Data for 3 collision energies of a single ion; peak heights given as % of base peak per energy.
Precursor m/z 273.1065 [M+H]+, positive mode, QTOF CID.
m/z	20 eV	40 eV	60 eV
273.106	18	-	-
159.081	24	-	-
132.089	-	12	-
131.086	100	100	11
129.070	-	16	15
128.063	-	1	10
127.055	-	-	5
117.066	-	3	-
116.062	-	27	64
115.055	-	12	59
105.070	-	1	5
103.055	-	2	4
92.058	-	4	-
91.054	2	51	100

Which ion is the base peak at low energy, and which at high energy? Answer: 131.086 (C10H11+) and 91.054 (C7H7+), respectively.
1. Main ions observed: 159.081 C11H11O+, 131.086 C10H11+, 129.070 C10H9+, 116.062 C9H8+, 115.055 C9H7+, 91.054 C7H7+
2. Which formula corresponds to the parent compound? C15H16N2OS
3. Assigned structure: Cc1cccc(C2(C(=O)NCc3nccs3)CC2)c1
